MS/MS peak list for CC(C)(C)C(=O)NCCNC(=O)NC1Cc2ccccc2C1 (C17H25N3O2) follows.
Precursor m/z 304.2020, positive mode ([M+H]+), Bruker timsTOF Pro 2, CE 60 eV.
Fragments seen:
(71.073 5)
(72.044 6)
(87.054 7)
(91.055 14)
(98.060 16)
(112.078 7)
(113.084 13)
(115.052 8)
(115.055 58)
(117.070 100)
(118.078 6)
(128.108 80)
Ion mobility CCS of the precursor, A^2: 182.2
